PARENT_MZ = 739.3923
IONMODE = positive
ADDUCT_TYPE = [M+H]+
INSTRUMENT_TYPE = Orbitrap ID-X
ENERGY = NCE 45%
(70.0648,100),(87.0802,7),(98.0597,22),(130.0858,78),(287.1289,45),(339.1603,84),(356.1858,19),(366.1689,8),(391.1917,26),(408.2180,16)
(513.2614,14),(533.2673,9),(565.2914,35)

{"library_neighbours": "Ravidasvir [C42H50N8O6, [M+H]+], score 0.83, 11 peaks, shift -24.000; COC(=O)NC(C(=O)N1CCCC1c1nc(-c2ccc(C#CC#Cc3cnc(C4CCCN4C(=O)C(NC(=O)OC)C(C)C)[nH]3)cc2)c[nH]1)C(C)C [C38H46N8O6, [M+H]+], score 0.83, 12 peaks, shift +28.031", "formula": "C40H50N8O6", "fragments": "339.1603 C22H19N4+, 130.0858 C6H12NO2+, 70.0648 C4H8N+", "smiles": "COC(=O)NC(C(=O)N1CCCC1c1ncc(-c2ccc(-c3ccc(-c4cnc(C5CCCN5C(=O)C(NC(=O)OC)C(C)C)[nH]4)cc3)cc2)[nH]1)C(C)C", "name": "Daclatasvir"}
